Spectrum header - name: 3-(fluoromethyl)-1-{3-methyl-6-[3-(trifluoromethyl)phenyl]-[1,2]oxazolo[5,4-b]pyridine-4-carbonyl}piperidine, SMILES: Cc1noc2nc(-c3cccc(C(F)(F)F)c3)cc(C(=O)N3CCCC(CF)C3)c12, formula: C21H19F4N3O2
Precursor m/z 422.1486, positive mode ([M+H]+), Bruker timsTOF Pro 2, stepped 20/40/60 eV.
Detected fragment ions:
W, 0-5%: m/z 334.080 [C16H11F3N3O2+] / 305.055 / 280.065 / 279.075 / 250.048 / 238.048 / 224.069 / 222.053 / 209.057 / 116.088 [C6H11FN+] / 108.045
M, 5-30%: m/z 322.081 [C15H11F3N3O2+] / 252.064
S, 30-100%: m/z 422.151 [C21H20F4N3O2+] / 307.070 [C15H10F3N2O2+]
